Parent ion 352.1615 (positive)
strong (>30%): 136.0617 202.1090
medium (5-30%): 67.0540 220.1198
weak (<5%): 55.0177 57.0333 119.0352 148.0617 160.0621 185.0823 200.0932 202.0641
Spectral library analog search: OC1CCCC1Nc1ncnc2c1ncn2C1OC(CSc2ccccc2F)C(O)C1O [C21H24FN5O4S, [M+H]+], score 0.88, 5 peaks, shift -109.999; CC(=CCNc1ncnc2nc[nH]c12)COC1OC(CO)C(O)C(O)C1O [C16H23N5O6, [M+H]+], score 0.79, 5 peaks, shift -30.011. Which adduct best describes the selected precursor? [M+H]+. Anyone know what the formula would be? C15H21N5O5. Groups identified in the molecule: alcohol, imidazole, pyrimidine. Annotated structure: C1(O)C(O)C(CO)OC1n1cnc2c(NC3CCCC3O)ncnc21. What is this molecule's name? N-2-Hydroxycyclopentyladenosine. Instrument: Orbitrap ID-X. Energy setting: 60% (normalized).
